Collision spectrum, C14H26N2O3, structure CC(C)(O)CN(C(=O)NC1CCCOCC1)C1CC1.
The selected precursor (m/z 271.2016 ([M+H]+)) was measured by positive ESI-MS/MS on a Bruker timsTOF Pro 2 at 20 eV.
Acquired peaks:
≤ 5 %: m/z 138.0919
5–30 %: m/z 130.1232, 271.2019
> 30 %: m/z 112.1126, 253.1918
CCS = 162.4
